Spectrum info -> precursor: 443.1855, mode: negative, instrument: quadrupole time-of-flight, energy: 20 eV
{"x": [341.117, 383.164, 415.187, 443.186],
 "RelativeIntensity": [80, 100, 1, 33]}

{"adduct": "[M+CH3COO]-", "candidate_formulas": "C18H28N2O5S (-0.6 ppm), C18H26ClFN4O2 (-3.1 ppm), C11H26ClFN10S (-4.9 ppm), C15H32N2O5S2 (-9.4 ppm); 89 CHNOPSFCl formulas within 10 ppm", "formula": "C18H28N2O5S", "neutral_losses": "C2H4O2 (acetic acid from the adduct) to 383.164", "smiles": "c1(C)ccc(C(=O)OC)cc1S(=O)(=O)NCC1CN(CC(C)C)CCO1"}
